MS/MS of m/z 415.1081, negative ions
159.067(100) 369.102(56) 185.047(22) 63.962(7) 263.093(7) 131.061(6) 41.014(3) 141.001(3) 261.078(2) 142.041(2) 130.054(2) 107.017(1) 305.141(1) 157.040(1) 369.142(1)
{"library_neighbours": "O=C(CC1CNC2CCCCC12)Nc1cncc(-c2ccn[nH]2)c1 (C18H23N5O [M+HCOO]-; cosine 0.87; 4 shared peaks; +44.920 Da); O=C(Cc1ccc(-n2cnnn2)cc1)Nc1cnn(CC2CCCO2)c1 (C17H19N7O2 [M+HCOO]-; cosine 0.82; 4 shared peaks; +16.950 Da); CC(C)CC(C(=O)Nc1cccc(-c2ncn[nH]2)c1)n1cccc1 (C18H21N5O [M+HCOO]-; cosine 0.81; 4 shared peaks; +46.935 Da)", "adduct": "[M+HCOO]-", "candidate_formulas": "C18H18N4O3S (-0.2 ppm), C13H21F2N2O6P (-1.7 ppm), C12H21Cl2FN6O2 (+3.2 ppm); 61 CHNOPSFCl formulas within 5 ppm", "formula": "C18H18N4O3S", "fragments": "369.102 C18H17N4O3S-; 185.047 C9H5N4O-; 159.067 C8H7N4-", "groups": "amide; sulfone; benzene ring", "smiles": "CC(C)S(=O)(=O)c1ccccc1C(=O)Nc1cccc(-c2ncn[nH]2)c1", "instrument": "Orbitrap ID-X, MSn scans merged into one pseudo-MS2", "collision_energy": "NCE 15/20/40/60 merged"}
